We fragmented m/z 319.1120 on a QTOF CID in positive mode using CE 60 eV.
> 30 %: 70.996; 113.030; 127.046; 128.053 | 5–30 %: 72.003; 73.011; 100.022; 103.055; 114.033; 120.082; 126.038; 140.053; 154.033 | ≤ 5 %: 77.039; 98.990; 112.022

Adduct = [M+H]+
Formula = C16H18N2O3S
Groups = carboxylic acid; amide; benzene ring; thiazole
Smiles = CCc1nc(C)c(C(=O)NC(Cc2ccccc2)C(=O)O)s1
